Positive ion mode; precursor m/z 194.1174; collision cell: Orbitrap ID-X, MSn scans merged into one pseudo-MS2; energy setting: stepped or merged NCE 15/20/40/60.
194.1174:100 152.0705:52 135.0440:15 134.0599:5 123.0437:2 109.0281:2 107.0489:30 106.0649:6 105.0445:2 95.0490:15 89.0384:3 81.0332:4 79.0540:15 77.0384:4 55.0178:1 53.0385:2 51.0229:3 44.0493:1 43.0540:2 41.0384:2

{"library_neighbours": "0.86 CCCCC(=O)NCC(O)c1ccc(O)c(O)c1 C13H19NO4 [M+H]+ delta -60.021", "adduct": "[M+H-H2O]+", "candidate_formulas": "C9H19F2NS (+0.3 ppm), C11H17NO3 (-0.7 ppm), C6H18ClN5O (+3.3 ppm), C5H18N5O2P (+4.2 ppm)", "formula": "C11H17NO3", "fragments": "152.0705 C8H10NO2+; 135.0440 C8H7O2+; 107.0489 C7H7O+; 95.0490 C6H7O+; 79.0540 C6H7+", "diagnostic_ions": "77.0384 = phenyl", "class": "Phenols / Benzenediols", "smiles": "CC(C)NCC(O)c1ccc(O)c(O)c1", "name": "Isoproterenol"}
